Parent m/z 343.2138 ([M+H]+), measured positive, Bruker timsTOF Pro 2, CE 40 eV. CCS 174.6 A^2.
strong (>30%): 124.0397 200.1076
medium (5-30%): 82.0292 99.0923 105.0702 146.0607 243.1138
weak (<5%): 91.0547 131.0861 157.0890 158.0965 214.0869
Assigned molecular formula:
C19H26N4O2
Suggested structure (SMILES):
Cc1noc(C)c1C(=O)NCc1cccc(CN2CCN(C)CC2)c1
Compound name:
3,5-dimethyl-N-({3-[(4-methylpiperazin-1-yl)methyl]phenyl}methyl)-1,2-oxazole-4-carboxamide
